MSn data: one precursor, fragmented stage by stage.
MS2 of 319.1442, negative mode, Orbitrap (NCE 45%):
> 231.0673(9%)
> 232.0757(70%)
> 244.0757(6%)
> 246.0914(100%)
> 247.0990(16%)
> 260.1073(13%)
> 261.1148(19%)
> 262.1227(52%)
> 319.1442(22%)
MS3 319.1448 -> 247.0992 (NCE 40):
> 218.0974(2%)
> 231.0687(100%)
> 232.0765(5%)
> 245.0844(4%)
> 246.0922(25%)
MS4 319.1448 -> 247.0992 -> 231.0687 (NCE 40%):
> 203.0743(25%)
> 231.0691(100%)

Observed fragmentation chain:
C20H19N2O2- -(C3H6NO)-> C17H13NO- -(CH4)-> C16H9NO-
How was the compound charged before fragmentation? [M-H]-
What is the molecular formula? C20H20N2O2
Annotation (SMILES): c12ccccc1c(C1CCC(=O)N1C)c(-c1cccc(OC)c1)[nH]2
